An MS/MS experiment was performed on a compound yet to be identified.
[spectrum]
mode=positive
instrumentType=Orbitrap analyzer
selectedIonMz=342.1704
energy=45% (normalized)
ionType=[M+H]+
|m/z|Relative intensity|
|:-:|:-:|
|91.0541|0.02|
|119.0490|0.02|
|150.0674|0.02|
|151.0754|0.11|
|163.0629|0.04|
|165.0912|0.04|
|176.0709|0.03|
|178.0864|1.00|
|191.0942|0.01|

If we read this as [M+H]+, the neutral should be 342.1704 - 1.0073 = 341.1631 Da.
At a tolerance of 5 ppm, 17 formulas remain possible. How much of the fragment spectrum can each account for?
C13H23N7O2S -0.8 ppm, 100%
C20H23NO4 +1.2 ppm, 100%
C17H24FNO5 -2.1 ppm, 100%
C15H24ClN5O2 +3.7 ppm, 100%
C14H24N5O3P +4.2 ppm, 100%
Candidate C20H23NO4 preferred (+1.2 ppm, RDBE 10); candidates such as C13H23N7O2S achieve the same coverage only with more heteroatom kinds.
What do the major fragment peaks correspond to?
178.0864 C10H12NO2+, loss of C10H12O2
165.0912 C10H13O2+, loss of C10H11NO2
163.0629 C9H9NO2+, loss of C11H15O2
151.0754 C9H11O2+, loss of C11H13NO2
Answer: (+)-Corypalmine; C20H23NO4; COc1cc2c(cc1O)CCN1Cc3c(ccc(OC)c3OC)CC21
Be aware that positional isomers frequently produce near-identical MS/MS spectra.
